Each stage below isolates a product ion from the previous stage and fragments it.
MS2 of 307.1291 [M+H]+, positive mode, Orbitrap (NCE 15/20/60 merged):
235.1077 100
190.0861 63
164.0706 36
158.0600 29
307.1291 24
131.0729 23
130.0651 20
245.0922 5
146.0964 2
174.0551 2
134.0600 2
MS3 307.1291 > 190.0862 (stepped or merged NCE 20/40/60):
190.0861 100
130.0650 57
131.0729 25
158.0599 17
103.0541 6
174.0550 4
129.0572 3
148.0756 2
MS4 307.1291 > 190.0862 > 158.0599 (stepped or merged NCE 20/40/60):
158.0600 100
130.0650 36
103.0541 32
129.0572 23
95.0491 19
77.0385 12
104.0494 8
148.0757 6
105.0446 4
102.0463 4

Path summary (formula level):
C15H19N2O5+ -(C4H7NO3)-> C11H12NO2+ -(CH4O)-> C10H8NO+
1. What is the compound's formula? C15H18N2O5
2. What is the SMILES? c12ccc(C(=O)OC)cc1CCC(NC(=O)C(C)O)C(=O)N2
